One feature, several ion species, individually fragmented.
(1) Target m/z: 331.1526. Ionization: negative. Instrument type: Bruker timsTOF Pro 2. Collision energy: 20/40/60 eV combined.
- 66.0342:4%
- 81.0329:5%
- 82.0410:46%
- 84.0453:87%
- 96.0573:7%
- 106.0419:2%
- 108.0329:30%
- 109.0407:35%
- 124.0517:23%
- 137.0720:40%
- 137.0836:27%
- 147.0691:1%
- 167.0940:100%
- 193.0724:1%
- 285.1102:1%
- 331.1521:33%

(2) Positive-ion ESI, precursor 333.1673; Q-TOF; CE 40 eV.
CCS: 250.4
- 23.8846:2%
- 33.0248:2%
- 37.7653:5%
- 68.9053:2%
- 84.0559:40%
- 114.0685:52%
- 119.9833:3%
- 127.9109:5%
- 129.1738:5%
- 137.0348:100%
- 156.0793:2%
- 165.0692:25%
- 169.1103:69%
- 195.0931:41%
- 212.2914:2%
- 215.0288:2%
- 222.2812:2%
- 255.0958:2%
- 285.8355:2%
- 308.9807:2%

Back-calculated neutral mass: 332.1599 from 331.1526 as [M-H]-, 332.1600 from 333.1673 as [M+H]+.
Formula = C15H20N6O3
Fragments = from the [M+H]+ precursor, 137.0348 C6H5N2O2+, 84.0559 C3H6N3+
Smiles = CCOc1ncccc1NC(=O)N1CCOC(c2nncn2C)C1
Name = N-(2-ethoxypyridin-3-yl)-2-(4-methyl-4H-1,2,4-triazol-3-yl)morpholine-4-carboxamide
